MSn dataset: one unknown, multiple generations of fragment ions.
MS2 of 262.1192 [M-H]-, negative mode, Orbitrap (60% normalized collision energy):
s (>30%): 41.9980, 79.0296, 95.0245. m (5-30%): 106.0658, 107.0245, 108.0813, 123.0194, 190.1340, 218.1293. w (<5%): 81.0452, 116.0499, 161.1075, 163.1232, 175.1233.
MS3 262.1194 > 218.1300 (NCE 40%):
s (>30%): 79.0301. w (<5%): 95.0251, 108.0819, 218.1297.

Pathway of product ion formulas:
C13H16N3O3- -(CO2)-> C12H16N3O-
Q: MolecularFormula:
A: C13H17N3O3
Q: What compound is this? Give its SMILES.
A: C1CCC(C(NC(=O)c2cnccn2)C(=O)O)CC1
